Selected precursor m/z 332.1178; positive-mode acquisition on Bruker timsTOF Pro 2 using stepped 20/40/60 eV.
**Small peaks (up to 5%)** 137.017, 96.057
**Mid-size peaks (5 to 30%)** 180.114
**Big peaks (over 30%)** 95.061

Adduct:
[M+H]+
Possible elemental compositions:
C15H17N5O2S (+0.7 ppm), C15H14F5N3 (-0.8 ppm), C11H25NO6S2 (-5.5 ppm), C11H23ClFN3O3S (-8.3 ppm), C11H18F4N3O2P (+9.8 ppm); 56 CHNOPSFCl formulas within 10 ppm
Formula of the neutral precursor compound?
C15H17N5O2S
What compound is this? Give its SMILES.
Cn1cc(CN2CCOCC2c2nc(-c3cccs3)no2)cn1
